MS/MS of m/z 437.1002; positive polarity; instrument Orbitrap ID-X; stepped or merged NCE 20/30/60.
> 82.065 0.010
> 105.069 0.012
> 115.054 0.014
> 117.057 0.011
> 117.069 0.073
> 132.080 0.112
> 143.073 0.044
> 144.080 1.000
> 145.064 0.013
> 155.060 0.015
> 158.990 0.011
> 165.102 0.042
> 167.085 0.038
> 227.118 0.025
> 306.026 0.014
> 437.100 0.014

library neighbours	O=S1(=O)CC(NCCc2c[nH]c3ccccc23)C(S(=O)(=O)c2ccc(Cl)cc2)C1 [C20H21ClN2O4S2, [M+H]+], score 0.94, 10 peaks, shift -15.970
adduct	[M+H]+
formula	C20H21FN2O4S2
fragments	144.080 C10H10N+, 143.073 C10H9N+, 132.080 C9H10N+
groups	sulfone, secondary amine, benzene ring, indole, aryl fluoride
smiles	O=S1(=O)CC(NCCc2c[nH]c3ccccc23)C(S(=O)(=O)c2ccc(F)cc2)C1
